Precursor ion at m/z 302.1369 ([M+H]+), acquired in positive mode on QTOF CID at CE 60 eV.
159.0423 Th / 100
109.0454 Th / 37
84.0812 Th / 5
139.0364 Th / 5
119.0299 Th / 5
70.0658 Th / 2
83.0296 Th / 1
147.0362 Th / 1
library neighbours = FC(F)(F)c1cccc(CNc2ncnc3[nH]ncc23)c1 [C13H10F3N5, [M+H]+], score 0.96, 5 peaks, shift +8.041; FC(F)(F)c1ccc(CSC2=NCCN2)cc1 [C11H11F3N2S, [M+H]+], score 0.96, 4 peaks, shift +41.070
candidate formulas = C15H18F3NO2 (+2.2 ppm), C8H15F4N7O (+7.3 ppm), C14H20FNO5 (-9.7 ppm), C21H16FN (+9.8 ppm); 34 CHNOPSFCl formulas within 10 ppm
formula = C15H18F3NO2
name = 1-{3-[4-(trifluoromethyl)phenyl]propyl}pyrrolidine-2-carboxylic acid
smiles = C1CCC(C(=O)O)N1CCCc1ccc(C(F)(F)F)cc1
